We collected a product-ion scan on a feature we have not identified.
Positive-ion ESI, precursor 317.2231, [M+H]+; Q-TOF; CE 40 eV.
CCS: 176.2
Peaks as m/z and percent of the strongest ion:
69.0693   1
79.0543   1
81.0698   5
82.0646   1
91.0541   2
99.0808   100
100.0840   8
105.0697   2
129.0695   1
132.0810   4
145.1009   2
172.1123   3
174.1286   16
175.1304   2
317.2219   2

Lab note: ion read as [M+H]+, so M = 317.2231 - 1.0073 = 316.2158 Da.
The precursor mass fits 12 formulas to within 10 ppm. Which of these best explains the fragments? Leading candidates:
C16H29FN2O3 -1.3 ppm, 84%
C19H28N2O2 +2.4 ppm, 93%
C17H33O3P -2.9 ppm, 72%
C12H25FN8O +7.2 ppm, 88%
C16H32N2O2S -8.3 ppm, 73%
Final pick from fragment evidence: C19H28N2O2, at +2.4 ppm, RDBE 7.
Annotated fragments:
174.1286 C12H16N+, loss of C7H13NO2
132.0810 C9H10N+, loss of C10H19NO2
99.0808 C6H11O+, loss of C13H18N2O
81.0698 C6H9+, loss of C13H20N2O2
Give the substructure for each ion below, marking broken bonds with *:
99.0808 *C1(C)CCCOC1
Spectrum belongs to 1-[1-(3-methyloxane-3-carbonyl)-4-phenylpiperidin-4-yl]methanamine (C19H28N2O2); structure given as CC1(C(=O)N2CCC(CN)(c3ccccc3)CC2)CCCOC1.
